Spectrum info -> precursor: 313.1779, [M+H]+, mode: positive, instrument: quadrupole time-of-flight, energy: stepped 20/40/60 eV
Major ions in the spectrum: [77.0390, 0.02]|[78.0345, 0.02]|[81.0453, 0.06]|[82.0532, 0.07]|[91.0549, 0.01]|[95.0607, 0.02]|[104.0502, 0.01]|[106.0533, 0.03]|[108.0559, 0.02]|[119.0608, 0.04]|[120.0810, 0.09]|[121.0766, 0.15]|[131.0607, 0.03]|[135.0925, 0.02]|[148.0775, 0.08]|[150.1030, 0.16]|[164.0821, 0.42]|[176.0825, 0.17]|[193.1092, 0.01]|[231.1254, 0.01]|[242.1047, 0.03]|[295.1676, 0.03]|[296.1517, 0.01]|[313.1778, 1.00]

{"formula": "C16H20N6O", "smiles": "O=C(NC1CCc2nccn2C1)c1ccc(N2CCCC2)nn1", "name": "N-{5H,6H,7H,8H-imidazo[1,2-a]pyridin-6-yl}-6-(pyrrolidin-1-yl)pyridazine-3-carboxamide"}
